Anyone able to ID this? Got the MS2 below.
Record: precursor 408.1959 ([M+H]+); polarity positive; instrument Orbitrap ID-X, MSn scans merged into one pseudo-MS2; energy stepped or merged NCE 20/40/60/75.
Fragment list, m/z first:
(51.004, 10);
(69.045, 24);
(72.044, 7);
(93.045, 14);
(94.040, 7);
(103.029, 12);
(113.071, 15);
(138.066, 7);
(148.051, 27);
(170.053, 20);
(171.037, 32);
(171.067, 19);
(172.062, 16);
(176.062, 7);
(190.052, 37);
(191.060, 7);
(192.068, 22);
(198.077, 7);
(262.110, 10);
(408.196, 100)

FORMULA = C18H23F2N7O2
SMILES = C1COCCN1c1nc(-c2cnc(N)cc2C(F)F)nc(N2CCOCC2C)n1
